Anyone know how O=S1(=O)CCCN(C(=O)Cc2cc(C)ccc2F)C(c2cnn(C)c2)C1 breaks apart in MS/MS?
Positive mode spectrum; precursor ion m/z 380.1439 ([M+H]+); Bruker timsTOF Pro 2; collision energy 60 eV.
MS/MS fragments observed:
[77.0393, 8] [80.0502, 4] [103.0549, 14] [107.0612, 58] [109.0769, 10] [123.0613, 100] [C8H8F+] [171.0235, 12] [213.0703, 4]
CCS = 188.2
